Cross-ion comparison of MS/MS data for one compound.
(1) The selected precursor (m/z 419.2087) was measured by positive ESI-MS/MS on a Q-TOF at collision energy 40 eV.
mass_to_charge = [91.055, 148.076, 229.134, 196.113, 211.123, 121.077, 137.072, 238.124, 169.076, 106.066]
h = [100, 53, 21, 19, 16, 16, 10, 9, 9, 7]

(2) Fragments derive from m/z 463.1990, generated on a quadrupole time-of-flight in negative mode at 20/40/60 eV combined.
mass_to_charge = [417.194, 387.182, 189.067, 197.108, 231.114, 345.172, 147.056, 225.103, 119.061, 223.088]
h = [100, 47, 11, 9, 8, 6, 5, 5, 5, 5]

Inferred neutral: 418.2014 from 419.2087 as [M+H]+; 418.2008 from 463.1990 as [M+HCOO]-
1. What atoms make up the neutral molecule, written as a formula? C24H26N4O3
2. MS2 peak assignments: from the [M+HCOO]- precursor, 417.194 C24H25N4O3-, 387.182 C23H23N4O2-, 231.114 C13H15N2O2-, 197.108 C13H13N2-, 189.067 C10H9N2O2-
3. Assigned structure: CC(=O)Nc1cccc(CNC(=O)C2CCOC2c2ccnn2Cc2ccccc2)c1
